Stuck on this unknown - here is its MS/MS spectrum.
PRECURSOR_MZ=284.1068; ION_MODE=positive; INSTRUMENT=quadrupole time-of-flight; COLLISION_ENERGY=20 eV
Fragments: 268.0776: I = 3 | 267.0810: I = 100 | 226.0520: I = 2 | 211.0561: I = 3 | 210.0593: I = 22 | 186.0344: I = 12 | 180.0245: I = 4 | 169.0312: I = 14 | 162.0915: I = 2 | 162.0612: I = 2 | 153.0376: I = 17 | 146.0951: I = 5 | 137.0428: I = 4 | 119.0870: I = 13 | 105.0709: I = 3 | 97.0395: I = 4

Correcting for [M+NH4]+, the parent compound comes out at 284.1068 - 18.0338 = 266.0730 Da.
31 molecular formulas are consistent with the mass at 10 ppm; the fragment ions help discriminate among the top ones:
C10H8F2N6O +0.8 ppm, 95%
C12H14N2O3S +1.7 ppm, 99%
C7H9F3N6O2 -3.5 ppm, 87%
C9H12F2N2O5 +5.8 ppm, 91%
C10H11FN6S -7.6 ppm, 89%
The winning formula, C12H14N2O3S, shows a +1.7 ppm deviation and RDBE 7.
Observed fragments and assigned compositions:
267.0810 C12H15N2O3S+, loss of ammonia from the adduct (H3N)
169.0312 C8H9O2S+, loss of C4H9N3O
153.0376 C8H9OS+, loss of C4H9N3O2
137.0428 C8H9S+, loss of C4H9N3O3
97.0395 C4H5N2O+, loss of C8H13NO2S
Each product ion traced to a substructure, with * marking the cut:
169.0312 *S(=O)(=O)c1ccc(C)c(C)c1
97.0395 *Cc1nonc1C
Output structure Cc1ccc(S(=O)(=O)Cc2nonc2C)cc1C, formula C12H14N2O3S.
